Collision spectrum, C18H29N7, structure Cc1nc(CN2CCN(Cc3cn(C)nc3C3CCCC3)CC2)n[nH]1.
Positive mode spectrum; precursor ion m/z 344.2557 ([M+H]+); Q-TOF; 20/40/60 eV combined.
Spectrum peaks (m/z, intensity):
MAJOR [over 30%]: 163.1234
MODERATE [5 to 30%]: 97.0765 109.0765
MINOR [up to 5%]: 67.0548 180.1247 344.2560
CCS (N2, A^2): 191.4
